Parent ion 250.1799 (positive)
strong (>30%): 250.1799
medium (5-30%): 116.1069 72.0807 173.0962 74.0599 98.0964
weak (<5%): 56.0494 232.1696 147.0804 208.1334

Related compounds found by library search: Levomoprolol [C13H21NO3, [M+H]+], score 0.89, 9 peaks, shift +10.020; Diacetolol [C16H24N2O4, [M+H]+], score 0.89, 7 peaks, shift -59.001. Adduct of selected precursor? [M+H]+. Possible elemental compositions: C15H23NO2 (-1.0 ppm), C10H24ClN5 (+2.4 ppm), C8H23N7S (-3.8 ppm). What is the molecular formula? C15H23NO2. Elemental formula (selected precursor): C15H24NO2+. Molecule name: Alprenolol. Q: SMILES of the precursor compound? C=CCc1ccccc1OCC(O)CNC(C)C. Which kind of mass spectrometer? Orbitrap ID-X. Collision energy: 20% (normalized).
